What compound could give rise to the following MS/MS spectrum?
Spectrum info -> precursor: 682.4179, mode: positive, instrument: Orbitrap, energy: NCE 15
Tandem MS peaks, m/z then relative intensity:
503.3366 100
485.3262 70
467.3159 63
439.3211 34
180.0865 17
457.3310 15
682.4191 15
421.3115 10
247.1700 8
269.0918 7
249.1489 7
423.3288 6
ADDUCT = [M+NH4]+
NEUTRAL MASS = 664.3823
PRECURSOR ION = C36H60NO11+
FRAGMENTS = 503.3366 C30H47O6+; 485.3262 C30H45O5+; 467.3159 C30H43O4+; 457.3310 C29H45O4+; 439.3211 C29H43O3+; 421.3115 C29H41O2+; 249.1489 C15H21O3+; 247.1700 C16H23O2+
FORMULA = C36H56O11
RDBE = 9
CLASS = Lipids and lipid-like molecules > Prenol lipids > Triterpenoids
NP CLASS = Terpenoids; Triterpenoids; Oleanane triterpenoids
GROUPS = carboxylic acid, ester, alcohol, glycoside
SMILES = CC1(C)CCC2(C(=O)OC3OC(CO)C(O)C(O)C3O)CCC3(C)C(=CCC4C5(C)CCC(O)C(C)(C(=O)O)C5CCC43C)C2C1O
NAME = Ilexhainanoside D
REPORTED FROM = Ilex hainanensis
